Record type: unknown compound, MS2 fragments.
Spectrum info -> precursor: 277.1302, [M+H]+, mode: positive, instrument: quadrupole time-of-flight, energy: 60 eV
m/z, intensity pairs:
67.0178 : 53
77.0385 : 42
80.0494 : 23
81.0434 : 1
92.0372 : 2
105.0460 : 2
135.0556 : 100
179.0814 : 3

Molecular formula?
C13H16N4O3
Connectivity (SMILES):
CC1Cc2c(C(=O)NCc3ccon3)n[nH]c2C(C)O1
So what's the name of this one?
rac-(5R,7S)-5,7-dimethyl-N-[(1,2-oxazol-3-yl)methyl]-1H,4H,5H,7H-pyrano[3,4-c]pyrazole-3-carboxamide
